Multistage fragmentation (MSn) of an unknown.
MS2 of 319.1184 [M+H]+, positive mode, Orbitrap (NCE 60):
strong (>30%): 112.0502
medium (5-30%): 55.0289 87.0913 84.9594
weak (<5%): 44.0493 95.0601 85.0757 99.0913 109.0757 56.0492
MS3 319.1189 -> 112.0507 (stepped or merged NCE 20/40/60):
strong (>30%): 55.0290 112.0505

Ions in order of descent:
C10H19N6O4S+ -(C6H13N3O3S)-> C4H6N3O+
Proposed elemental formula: C10H18N6O4S. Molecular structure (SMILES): CNS(=O)(=O)N1CCN(C(=O)Cn2ncn(C)c2=O)CC1.
